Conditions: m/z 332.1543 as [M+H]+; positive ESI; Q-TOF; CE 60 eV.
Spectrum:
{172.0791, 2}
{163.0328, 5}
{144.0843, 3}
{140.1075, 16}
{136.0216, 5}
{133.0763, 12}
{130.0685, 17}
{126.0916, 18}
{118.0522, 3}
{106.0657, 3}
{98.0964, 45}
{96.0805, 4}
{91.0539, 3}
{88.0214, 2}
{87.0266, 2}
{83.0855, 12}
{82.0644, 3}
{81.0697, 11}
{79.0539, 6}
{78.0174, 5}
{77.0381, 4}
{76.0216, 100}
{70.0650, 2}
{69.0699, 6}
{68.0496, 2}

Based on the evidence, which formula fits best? C16H21N5OS
Structural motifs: amide, thioether, benzene ring
SMILES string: C1CCCCCN1C(=O)CSc1nnnn1-c1cccc(C)c1
